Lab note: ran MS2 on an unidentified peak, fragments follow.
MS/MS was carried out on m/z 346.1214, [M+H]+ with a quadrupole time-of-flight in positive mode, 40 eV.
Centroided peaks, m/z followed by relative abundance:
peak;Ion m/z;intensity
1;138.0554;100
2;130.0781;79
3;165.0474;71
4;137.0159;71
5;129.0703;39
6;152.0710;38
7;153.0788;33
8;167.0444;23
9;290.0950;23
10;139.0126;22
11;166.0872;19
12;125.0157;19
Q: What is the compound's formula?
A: C19H20ClNO3
Q: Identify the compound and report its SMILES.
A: c1ccc(C2(C(=O)Nc3ccc(OC)c(OC)c3)CCC2)cc1Cl
